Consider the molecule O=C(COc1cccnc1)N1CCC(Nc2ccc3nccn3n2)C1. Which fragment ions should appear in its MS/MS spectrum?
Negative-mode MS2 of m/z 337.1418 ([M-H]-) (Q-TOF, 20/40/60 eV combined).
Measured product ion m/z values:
m/z	78.035	94.029	118.041	133.050	133.053	159.068	177.067	202.109	294.126	337.141
RelativeIntensity	2	28	6	7	2	4	3	48	3	100
